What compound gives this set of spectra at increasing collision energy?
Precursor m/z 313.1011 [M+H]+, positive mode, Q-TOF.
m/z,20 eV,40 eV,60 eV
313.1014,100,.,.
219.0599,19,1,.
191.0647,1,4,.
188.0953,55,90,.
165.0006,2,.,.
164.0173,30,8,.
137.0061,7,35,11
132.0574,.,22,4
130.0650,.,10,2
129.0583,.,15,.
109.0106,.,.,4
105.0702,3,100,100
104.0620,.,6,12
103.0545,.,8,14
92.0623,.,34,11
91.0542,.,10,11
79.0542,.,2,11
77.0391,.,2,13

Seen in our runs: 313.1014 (C17H17N2O2S+) tops the low-energy scan, 105.0702 (C8H9+) tops the high-energy scan.
fragments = 219.0599 C11H11N2OS+, 188.0953 C11H12N2O+, 137.0061 C7H5OS+, 105.0702 C8H9+, 104.0620 C8H8+, 103.0545 C8H7+, 92.0623 C7H8+, 91.0542 C7H7+
formula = C17H16N2O2S
smiles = Cc1ccccc1Cc1nnc(CSc2ccccc2O)o1
